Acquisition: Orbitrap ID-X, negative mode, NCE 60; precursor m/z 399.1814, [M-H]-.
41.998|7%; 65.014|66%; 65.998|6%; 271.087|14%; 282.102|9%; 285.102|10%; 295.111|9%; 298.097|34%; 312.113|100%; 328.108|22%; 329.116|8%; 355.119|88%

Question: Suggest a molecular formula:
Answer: C24H24N4O2
Question: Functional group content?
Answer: alcohol; nitrile; benzene ring; pyrazole
Question: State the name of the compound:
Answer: SHIN1
Question: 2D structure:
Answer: Cc1[nH]nc2c1C(c1cc(CO)cc(-c3ccccc3)c1)(C(C)C)C(C#N)=C(N)O2
